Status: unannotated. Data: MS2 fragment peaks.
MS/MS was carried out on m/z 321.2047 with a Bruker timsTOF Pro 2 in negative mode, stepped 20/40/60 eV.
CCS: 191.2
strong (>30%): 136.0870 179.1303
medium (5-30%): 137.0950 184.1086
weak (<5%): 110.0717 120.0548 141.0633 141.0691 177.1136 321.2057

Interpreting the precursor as [M-H]- gives M = 321.2047 + 1.0073, i.e. 322.2120 Da.
Of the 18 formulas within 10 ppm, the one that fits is C15H26N6O2 (+0.8 ppm, RDBE 6).
Fragment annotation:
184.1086 C8H14N3O2-, loss of C7H11N3
179.1303 C9H15N4-, loss of C6H10N2O2
136.0870 C7H10N3-, loss of C8H15N3O2
120.0548 C6H6N3-, loss of C9H19N3O2
The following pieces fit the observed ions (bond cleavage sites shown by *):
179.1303 *N1CCn2c(C(C)C)nnc2C1C
120.0548 *Cn1c(*)nnc1C(C)C
Solution: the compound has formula C15H26N6O2 and SMILES CC(NC(=O)N1CCn2c(C(C)C)nnc2C1C)C(=O)N(C)C.
